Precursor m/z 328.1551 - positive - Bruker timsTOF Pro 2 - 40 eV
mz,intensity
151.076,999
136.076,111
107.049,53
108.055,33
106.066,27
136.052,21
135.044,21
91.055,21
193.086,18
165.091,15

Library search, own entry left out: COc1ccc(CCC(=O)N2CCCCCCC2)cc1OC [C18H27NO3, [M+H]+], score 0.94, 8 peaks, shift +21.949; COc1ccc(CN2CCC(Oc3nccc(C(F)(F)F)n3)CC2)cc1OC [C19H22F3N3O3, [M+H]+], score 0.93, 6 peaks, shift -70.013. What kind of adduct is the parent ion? [M+H]+. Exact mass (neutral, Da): 327.1471. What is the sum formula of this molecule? C19H21NO4. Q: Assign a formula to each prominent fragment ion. 151.076 C9H11O2+, 136.076 C8H10NO+, 108.055 C7H8O+, 107.049 C7H7O+. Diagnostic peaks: 107.049 = hydroxybenzyl, 91.055 = benzyl/tropylium. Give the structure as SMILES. N1(C(=O)CCc2ccc(OC)c(OC)c2)CCOc2ccccc21. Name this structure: 1-(3,4-dihydro-2H-1,4-benzoxazin-4-yl)-3-(3,4-dimethoxyphenyl)propan-1-one.
